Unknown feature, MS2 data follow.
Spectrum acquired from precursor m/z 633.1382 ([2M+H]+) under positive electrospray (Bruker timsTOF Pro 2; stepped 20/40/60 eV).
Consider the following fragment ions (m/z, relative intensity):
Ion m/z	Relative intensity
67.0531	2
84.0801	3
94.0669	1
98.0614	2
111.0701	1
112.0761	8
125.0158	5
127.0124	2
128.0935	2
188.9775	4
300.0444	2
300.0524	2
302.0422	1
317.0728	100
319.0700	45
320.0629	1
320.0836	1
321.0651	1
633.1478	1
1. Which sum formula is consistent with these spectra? C13H17ClN2O3S
2. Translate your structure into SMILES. O=S(=O)(NCC1(C)CCC(=O)N1)c1cccc(Cl)c1C
3. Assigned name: 3-chloro-2-methyl-N-[(2-methyl-5-oxopyrrolidin-2-yl)methyl]benzene-1-sulfonamide
